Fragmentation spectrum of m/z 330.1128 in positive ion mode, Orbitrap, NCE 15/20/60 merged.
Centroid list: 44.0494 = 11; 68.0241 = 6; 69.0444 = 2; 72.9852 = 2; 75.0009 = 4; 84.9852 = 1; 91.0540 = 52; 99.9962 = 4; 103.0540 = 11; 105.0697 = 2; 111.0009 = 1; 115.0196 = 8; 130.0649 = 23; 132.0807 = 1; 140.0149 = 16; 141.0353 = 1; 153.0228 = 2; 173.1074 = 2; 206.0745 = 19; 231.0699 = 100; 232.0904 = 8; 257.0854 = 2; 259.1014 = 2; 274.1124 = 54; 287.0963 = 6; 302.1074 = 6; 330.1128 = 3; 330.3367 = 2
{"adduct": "[M+H]+", "precursor_ion": "C14H16N7OS+", "fragments": "232.0904 C12H14N3S+, 206.0745 C10H12N3S+, 115.0196 C3H5N3S+, 103.0540 C8H7+, 99.9962 C2H2N3S+, 91.0540 C7H7+, 68.0241 C2H2N3+, 44.0494 C2H6N+", "diagnostic_ions": "91.0540 = benzyl/tropylium", "formula": "C14H15N7OS", "groups": "amide; benzene ring", "smiles": "CC(C(=O)Nc1nnc(CCc2ccccc2)s1)n1cnnn1"}
